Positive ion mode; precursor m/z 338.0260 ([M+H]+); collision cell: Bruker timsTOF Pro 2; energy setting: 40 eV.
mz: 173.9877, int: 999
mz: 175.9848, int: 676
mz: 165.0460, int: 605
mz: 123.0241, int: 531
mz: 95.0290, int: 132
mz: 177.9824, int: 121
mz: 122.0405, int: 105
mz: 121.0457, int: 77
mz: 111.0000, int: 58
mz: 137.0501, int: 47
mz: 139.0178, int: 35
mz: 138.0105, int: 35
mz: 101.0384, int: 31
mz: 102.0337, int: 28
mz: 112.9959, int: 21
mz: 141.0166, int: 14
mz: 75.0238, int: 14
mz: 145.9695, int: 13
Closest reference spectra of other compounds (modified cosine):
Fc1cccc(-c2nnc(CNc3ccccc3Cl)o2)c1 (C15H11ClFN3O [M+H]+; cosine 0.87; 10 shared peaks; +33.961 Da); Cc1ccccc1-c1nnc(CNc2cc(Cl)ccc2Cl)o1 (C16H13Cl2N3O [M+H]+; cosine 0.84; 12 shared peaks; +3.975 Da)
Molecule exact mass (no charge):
337.0185
Candidate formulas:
C15H10Cl2FN3O (+0.7 ppm), C6H11ClF3N7S2 (+8.7 ppm), C9H17ClFNO5S2 (-9.9 ppm); 102 CHNOPSFCl formulas within 10 ppm
What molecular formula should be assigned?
C15H10Cl2FN3O
PRECURSOR_FORMULA:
C15H11Cl2FN3O+
Propose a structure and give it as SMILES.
Fc1ccc(-c2nnc(CNc3cc(Cl)ccc3Cl)o2)cc1
